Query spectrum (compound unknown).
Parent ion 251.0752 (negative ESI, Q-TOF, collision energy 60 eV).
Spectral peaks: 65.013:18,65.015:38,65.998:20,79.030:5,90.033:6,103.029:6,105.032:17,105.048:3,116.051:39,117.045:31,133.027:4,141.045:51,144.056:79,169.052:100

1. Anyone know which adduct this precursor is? [M-H]-
2. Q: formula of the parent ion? C11H9F2N4O-
3. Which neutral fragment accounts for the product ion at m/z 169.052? C2H4F2O
4. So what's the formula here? C11H10F2N4O
5. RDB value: 8
6. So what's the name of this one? N-(2,2-difluoroethyl)-5-(pyridin-4-yl)-1H-pyrazole-3-carboxamide
7. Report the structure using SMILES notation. O=C(NCC(F)F)c1cc(-c2ccncc2)[nH]n1
